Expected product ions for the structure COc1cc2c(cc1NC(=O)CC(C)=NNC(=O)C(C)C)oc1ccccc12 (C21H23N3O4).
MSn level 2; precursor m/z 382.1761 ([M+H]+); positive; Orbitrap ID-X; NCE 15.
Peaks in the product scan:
99.055 81.5 "C4H7N2O+", 169.097 68.7 "C8H13N2O2+", 214.086 100.0 "C13H12NO2+", 294.124 4.4 "C17H16N3O2+"
